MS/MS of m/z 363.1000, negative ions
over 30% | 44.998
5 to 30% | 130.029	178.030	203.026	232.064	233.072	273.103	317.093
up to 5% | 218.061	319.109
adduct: [M+HCOO]-
candidate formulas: C16H15FN2O4 (+0.7 ppm), C9H23N2O6PS (+1.1 ppm), C12H20ClN4O2P (+1.8 ppm), C9H21ClFN4O3P (-1.8 ppm); 35 CHNOPSFCl formulas within 5 ppm
formula: C16H15FN2O4
fragments: 317.093 C16H14FN2O4-, 273.103 C15H14FN2O2-, 233.072 C15H9N2O-, 44.998 CHO2-
smiles: CC1COc2c(C3(N)CC3)c(F)cc3c(=O)c(C(=O)O)cn1c23
name: Pazufloxacin
instrument: Orbitrap ID-X, MSn scans merged into one pseudo-MS2
collision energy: stepped or merged NCE 15/20/40/60
